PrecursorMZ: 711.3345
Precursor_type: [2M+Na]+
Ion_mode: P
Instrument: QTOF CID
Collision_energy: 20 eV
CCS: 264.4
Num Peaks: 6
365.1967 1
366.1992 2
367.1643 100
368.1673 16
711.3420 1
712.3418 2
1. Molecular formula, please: C19H24N2O4
